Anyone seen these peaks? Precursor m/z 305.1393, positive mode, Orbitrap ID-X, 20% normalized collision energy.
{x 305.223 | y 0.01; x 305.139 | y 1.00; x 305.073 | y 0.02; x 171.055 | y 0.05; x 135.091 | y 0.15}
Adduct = [M+H]+
Candidate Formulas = C12H23F3O3S (+0.1 ppm), C18H16N4O (-1.3 ppm), C9H22ClFN4O4 (+2.2 ppm), C15H22F2O2S (+3.8 ppm); 18 CHNOPSFCl formulas within 5 ppm
Formula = C18H16N4O
Smiles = Cc1cc(C(=O)Nc2cccc3ncccc23)nc(C2CC2)n1
